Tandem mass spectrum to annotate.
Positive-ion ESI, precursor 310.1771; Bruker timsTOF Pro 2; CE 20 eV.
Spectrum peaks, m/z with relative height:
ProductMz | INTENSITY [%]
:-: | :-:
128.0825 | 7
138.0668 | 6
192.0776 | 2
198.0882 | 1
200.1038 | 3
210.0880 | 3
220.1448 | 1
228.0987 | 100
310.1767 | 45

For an [M+H]+ ion, the uncharged species has mass 310.1771 - 1.0073 = 309.1698 Da.
Mass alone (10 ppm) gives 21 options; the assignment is C15H23N3O4, error +3.1 ppm, RDBE 6.
Interpreting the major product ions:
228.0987 C9H14N3O4+, loss of C6H10
200.1038 C8H14N3O3+, loss of C7H10O
138.0668 C6H8N3O+, loss of C9H16O3
128.0825 C5H10N3O+, loss of C10H14O3
What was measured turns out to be Cc1c(NC(=O)C2(O)COC2)c(=O)n(C2CCCCC2)n1C, i.e. C15H23N3O4.
